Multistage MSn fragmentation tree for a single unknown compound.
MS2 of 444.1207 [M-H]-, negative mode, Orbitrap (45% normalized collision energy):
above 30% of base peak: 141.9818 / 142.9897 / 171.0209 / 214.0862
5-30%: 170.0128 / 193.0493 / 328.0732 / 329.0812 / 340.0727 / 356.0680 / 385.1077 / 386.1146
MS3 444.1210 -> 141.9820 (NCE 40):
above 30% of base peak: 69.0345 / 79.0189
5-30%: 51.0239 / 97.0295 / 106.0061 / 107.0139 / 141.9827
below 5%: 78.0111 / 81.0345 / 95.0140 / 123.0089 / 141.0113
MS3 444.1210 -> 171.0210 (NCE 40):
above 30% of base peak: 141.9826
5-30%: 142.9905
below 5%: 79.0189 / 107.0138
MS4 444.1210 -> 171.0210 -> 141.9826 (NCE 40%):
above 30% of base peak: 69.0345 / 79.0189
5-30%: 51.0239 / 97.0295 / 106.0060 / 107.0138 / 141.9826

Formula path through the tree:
C23H23ClNO6- -(C15H15NO4)-> C8H8ClO2- -(C2H5)-> C6H3ClO2-
FORMULA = C23H24ClNO6
SMILES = CCOc1cc(C2C3=C(CCCC3=O)NC3=C2C(=O)CCC3)cc(Cl)c1OCC(=O)O
NAME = [2-chloro-4-(1,8-dioxo-1,2,3,4,5,6,7,8,9,10-decahydro-9-acridinyl)-6-ethoxyphenoxy]acetic acid
